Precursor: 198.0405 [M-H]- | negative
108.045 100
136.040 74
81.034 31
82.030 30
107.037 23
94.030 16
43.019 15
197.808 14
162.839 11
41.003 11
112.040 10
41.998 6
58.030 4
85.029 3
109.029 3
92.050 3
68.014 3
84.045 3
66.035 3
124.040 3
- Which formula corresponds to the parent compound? C8H9NO5
- Precursor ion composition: C8H8NO5-
- What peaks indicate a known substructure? 41.998 = cyanate
- What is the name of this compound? Clavulanic acid
- SMILES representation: O=C(O)C1C(=CCO)OC2CC(=O)N21
- MS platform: Orbitrap ID-X, MSn scans merged into one pseudo-MS2
- Which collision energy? stepped or merged NCE 15/20/40/60
